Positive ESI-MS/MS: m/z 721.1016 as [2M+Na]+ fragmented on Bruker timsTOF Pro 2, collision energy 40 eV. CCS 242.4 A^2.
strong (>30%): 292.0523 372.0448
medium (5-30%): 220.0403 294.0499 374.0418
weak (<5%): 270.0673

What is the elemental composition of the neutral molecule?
C15H15N3O3S2
Key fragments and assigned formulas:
372.0448 C15H15N3NaO3S2+, 220.0403 C9H11NNaO2S+
Proposed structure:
CS(=O)(=O)Cc1ccccc1NCc1noc(-c2cccs2)n1
